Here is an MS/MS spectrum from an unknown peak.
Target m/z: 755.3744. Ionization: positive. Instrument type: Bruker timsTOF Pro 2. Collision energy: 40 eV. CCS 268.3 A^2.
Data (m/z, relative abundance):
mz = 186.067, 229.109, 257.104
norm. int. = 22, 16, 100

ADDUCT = [2M+H]+
FORMULA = C21H23N5O2
SMILES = O=C(c1ccc(Cn2cncn2)cc1)N(C)CC(=O)Nc1cccc(C)c1C
